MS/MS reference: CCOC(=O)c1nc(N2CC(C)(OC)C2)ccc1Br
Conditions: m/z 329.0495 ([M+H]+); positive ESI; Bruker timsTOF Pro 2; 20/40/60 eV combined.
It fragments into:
abundant [30-100%]: 155.945 / 182.956 / 255.013 / 283.008 / 329.050. less abundant [5-30%]: 76.019 / 77.026 / 103.030 / 143.061 / 144.069 / 175.087 / 301.019.
